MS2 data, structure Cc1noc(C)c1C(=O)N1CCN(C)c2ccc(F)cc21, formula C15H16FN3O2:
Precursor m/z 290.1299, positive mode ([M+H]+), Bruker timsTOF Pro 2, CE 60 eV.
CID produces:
strong (>30%): 149.052 [C8H6FN2+] 150.059 [C8H7FN2+]
medium (5-30%): 77.039 [C6H5+] 82.029 [C4H4NO+] 95.030 [C6H4F+] 96.037 [C6H5F+] 97.045 [C6H6F+] 109.046 [C7H6F+] 122.041 [C7H5FN+] 124.056 [C7H7FN+] 147.048 [C9H6FN+] 160.058 163.067 [C9H8FN2+] 164.075 [C9H9FN2+] 165.082 [C9H10FN2+] 173.052 [C10H6FN2+] 186.059 [C11H7FN2+] 187.067 [C11H8FN2+] 201.082 [C12H10FN2+]
weak (<5%): 133.045 [C9H6F+]
Collision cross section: 162.8
